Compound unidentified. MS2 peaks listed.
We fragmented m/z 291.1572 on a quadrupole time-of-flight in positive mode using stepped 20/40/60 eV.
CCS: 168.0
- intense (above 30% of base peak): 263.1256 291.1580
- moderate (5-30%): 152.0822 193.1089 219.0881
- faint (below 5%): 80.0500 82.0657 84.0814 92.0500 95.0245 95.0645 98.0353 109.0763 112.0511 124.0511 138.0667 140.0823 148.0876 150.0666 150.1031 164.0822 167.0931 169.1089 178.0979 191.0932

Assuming [M+H]+, subtracting the adduct gives 291.1572 - 1.0073 = 290.1499 Da for the neutral.
Searched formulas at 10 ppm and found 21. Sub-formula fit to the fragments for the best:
C13H18N6O2 +2.8 ppm, 99%
C13H26N2OS2 +4.4 ppm, 58%
C10H22ClF3N4 +4.9 ppm, 62%
C8H19ClN10 +5.7 ppm, 87%
C10H22N6O2S -8.9 ppm, 49%
Fragment-based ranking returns C13H18N6O2; error = +2.8 ppm, RDBE = 8.
Formulas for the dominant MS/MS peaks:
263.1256 C11H15N6O2+, loss of ethylene (C2H4)
167.0931 C7H11N4O+, loss of C6H8N2O
152.0822 C7H10N3O+, loss of C6H9N3O
140.0823 C6H10N3O+, loss of C7H9N3O
138.0667 C6H8N3O+, loss of C7H11N3O
Final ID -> CCOc1cc(N2CCCC(c3nc(=O)[nH][nH]3)C2)ncn1 | C13H18N6O2
